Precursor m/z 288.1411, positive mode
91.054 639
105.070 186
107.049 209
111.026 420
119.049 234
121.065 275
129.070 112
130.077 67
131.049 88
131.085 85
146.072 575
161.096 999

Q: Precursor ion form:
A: [M+H]+
Q: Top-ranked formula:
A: C17H21NOS
Q: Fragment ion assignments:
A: 161.096 C11H13O+, 146.072 C10H10O+, 91.054 C7H7+
Q: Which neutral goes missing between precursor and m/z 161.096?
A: C6H9NS
Q: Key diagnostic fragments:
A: 91.054 = benzyl/tropylium
Q: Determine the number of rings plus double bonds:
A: 8
Q: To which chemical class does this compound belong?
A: Benzenoids > Tetralins
Q: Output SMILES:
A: COc1cccc2c1CCC(NCCc1cccs1)C2
Q: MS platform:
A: Orbitrap ID-X
Q: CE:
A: NCE 60
